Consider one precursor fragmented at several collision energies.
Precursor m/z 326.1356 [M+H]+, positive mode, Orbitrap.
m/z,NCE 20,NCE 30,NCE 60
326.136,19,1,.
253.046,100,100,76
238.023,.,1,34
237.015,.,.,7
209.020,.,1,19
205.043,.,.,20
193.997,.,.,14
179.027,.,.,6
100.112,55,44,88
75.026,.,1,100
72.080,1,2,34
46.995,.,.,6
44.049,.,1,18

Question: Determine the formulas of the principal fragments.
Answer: 253.046 C11H13N2OS2+, 238.023 C10H10N2OS2+, 209.020 C9H9N2S2+, 205.043 C10H9N2OS+, 193.997 C8H6N2S2+, 100.112 C6H14N+, 72.080 C4H10N+, 44.049 C2H6N+
Question: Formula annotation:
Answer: C15H23N3OS2
Question: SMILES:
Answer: CCN(CC)CCOc1nc(SC)nc2sc(C)c(C)c12
